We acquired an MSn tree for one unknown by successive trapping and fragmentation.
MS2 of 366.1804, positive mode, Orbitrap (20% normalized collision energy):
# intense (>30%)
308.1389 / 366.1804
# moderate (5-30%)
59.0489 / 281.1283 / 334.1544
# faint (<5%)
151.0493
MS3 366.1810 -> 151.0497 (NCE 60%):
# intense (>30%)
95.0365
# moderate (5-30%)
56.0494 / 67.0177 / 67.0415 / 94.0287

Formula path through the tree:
C21H24N3O3+ -(C14H17NO)-> C7H7N2O2+
Q: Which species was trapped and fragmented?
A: [M+H]+
Q: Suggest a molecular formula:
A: C21H23N3O3
Q: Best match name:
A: 1-[2-(2-methoxyethoxy)pyridine-4-carbonyl]-4-phenylpiperidine-4-carbonitrile
Q: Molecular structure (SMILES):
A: COCCOc1cc(C(=O)N2CCC(C#N)(c3ccccc3)CC2)ccn1
